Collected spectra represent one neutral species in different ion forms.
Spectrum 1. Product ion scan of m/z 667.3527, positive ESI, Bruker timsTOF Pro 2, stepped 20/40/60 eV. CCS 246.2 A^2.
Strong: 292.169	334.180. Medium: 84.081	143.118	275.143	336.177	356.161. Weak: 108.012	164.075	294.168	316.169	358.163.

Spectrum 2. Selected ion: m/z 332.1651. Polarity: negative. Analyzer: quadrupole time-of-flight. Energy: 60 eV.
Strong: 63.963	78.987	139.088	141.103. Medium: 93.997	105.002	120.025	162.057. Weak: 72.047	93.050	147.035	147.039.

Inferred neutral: 333.1727 from 667.3527 as [2M+H]+, 333.1724 from 332.1651 as [M-H]-
Elemental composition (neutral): C14H27N3O4S. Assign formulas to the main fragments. from the [M-H]- precursor, 141.103 C7H13N2O-, 139.088 C7H11N2O-, 105.002 C3H5O2S-, 78.987 CH3O2S-, 63.963 O2S-. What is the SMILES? CC(=O)NC1CCCN(C(=O)C(CC(C)C)NS(C)(=O)=O)C1. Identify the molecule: N-[1-(2-methanesulfonamido-4-methylpentanoyl)piperidin-3-yl]acetamide.
